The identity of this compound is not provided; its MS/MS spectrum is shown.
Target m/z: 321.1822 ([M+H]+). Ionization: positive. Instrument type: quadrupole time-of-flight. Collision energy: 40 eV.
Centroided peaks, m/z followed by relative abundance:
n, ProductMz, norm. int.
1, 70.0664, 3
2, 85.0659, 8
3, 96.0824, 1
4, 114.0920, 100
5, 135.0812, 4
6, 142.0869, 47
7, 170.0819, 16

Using [M+H]+, the arithmetic 321.1822 - 1.0073 gives 320.1749 Da for M.
Candidates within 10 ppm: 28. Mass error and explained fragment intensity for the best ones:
C10H24N8O2S +2.0 ppm, 100%
C17H24N2O4 +4.1 ppm, 100%
C12H22F2N6O2 -7.2 ppm, 100%
Coverage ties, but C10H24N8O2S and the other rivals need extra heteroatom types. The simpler C17H24N2O4 is right (+4.1 ppm; RDBE 7).
Interpreting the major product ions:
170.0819 C8H12NO3+, loss of C9H13NO
142.0869 C7H12NO2+, loss of C10H13NO2
135.0812 C9H11O+, loss of C8H14N2O3
114.0920 C6H12NO+, loss of C11H13NO3
85.0659 C5H9O+, loss of C12H16N2O3
Formula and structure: C17H24N2O4; COc1ccccc1CCNC(=O)CN1CCCCC(O)C1=O
